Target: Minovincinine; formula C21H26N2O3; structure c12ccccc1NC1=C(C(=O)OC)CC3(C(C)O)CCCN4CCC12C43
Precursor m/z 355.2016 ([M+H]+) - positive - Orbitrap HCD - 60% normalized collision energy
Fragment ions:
high, above 30% of base peak: [140.1072 [C8H14NO+] / 96.0808 [C6H10N+] / 168.0812 [C12H10N+] / 110.0965 [C7H12N+] / 323.1763 [C20H23N2O2+] / 208.1125 [C15H14N+] / 156.0810 [C11H10N+] / 144.0810 [C10H10N+]]
mid, 5-30%: [251.1548 [C17H19N2+] / 136.1123 [C9H14N+] / 180.0814 [C13H10N+] / 170.0968 [C12H12N+] / 194.0970 [C14H12N+] / 70.0651 [C4H8N+] / 184.0762 [C12H10NO+] / 196.0760 [C13H10NO+]]
